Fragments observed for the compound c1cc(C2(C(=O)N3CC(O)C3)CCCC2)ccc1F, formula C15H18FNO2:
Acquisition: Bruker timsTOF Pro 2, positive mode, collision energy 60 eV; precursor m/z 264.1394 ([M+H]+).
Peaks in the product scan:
over 30%: 109.045
5 to 30%: 83.029
up to 5%: 95.029,115.054
CCS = 158.1
